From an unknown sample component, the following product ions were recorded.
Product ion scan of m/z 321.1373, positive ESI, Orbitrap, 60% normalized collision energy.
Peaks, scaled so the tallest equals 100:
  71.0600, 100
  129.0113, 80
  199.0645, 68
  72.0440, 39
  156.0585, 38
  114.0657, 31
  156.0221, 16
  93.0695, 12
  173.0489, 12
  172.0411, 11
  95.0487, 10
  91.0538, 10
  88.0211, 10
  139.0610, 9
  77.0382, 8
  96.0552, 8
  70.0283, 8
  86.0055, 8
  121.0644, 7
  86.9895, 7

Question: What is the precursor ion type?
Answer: [M+H]+
Question: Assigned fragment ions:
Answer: 199.0645 C7H11N4OS+; 173.0489 C5H9N4OS+; 156.0585 C6H10N3S+; 156.0221 C5H6N3OS+; 93.0695 C7H9+
Question: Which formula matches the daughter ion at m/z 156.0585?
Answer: C6H10N3S+
Question: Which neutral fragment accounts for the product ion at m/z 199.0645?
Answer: C8H10O
Question: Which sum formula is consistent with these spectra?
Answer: C15H20N4O2S
Question: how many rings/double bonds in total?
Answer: 8
Question: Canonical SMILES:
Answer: CCOc1nc(SCCOc2ccccc2)nc(N(C)C)n1
